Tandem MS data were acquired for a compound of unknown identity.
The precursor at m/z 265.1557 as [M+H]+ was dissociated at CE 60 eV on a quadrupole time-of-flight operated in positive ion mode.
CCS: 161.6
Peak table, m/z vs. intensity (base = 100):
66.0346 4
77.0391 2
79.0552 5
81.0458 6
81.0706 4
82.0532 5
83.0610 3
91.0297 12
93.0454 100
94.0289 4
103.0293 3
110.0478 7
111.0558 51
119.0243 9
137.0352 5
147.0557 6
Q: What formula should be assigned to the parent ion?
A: C14H21N2O3+
Q: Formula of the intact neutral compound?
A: C14H20N2O3
Q: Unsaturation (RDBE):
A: 6
Q: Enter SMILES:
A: N(C(=O)C1CCCOC1C)c1cccnc1OCC
